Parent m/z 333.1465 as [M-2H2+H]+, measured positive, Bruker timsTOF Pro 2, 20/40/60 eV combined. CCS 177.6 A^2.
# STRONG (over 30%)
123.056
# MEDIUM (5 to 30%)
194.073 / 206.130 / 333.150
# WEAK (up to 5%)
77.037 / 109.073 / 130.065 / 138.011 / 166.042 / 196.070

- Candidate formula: C18H20N6O
- RDBE: 12
- Top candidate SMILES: CC1CN(Cc2ccccc2)CCN1C(=O)c1cnc2[nH]nnc2c1
